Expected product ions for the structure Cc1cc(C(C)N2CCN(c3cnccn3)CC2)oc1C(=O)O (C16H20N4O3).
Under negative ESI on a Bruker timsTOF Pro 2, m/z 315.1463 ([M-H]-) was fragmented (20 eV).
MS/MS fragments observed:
107.0508	12	C7H7O-
108.0571	13	C5H6N3-
120.0559	3	C6H6N3-
150.0919	2	C9H12NO-
163.0990	37	C8H11N4-
271.1577	100	C15H19N4O-
315.1470	12	C16H19N4O3-
